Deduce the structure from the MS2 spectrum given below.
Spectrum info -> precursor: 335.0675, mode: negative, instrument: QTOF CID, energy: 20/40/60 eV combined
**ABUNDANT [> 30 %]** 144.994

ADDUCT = [M-H]-
FORMULA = C16H14F2N2O2S
SMILES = NC(=O)c1cccc(NC(=O)CCSc2ccc(F)c(F)c2)c1
